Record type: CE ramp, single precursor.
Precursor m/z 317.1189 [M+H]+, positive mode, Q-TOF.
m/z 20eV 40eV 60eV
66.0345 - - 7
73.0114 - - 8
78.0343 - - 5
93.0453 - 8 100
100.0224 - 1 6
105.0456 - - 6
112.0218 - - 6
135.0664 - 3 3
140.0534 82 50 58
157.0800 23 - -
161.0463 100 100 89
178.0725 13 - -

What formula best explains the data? C14H16N6OS
Predicted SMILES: N(C(=O)Nc1nnc2ccccn12)C(C)(C)c1nc(C)cs1
